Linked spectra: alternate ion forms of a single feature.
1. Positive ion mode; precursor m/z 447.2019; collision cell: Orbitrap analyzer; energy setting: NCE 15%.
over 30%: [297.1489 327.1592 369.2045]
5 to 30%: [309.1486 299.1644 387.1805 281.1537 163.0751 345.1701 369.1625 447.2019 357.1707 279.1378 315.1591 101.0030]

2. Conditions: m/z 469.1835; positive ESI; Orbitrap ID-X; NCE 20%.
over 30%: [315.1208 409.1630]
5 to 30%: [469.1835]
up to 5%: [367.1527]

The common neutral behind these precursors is 446.1946 from 447.2019 as [M+H]+, 446.1943 from 469.1835 as [M+Na]+.
Formula: C24H30O8
Fragments: from the [M+H]+ precursor, 369.2045 C23H29O4+; 327.1592 C20H23O4+; 309.1486 C20H21O3+; 299.1644 C19H23O3+; 297.1489 C19H21O3+
Class: Organic acids and derivatives > Carboxylic acids and derivatives > Dicarboxylic acids and derivatives
Np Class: Terpenoids; Diterpenoids
Smiles: CC(=O)OCC12C(=O)CC(C)C3(CC(c4ccoc4)OC3OC(C)=O)C1CCCC21CO1
Name: Gnaphalidin
